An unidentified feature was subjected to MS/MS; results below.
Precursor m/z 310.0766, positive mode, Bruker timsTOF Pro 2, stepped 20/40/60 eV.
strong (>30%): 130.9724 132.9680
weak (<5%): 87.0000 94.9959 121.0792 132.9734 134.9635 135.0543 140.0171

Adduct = [M+H]+
Formula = C14H16ClN3OS
Smiles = CCN(Cc1ccc(Cl)s1)C(=O)c1cc(C2CC2)[nH]n1
